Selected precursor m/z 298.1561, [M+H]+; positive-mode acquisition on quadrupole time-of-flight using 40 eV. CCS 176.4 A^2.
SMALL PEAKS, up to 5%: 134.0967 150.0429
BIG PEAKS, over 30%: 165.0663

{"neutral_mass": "297.1477", "formula": "C17H19N3O2", "fragments": "165.0663 C8H9N2O2+", "smiles": "Cc1cc(=O)n(C)cc1NC(=O)N1CCc2ccccc2C1"}
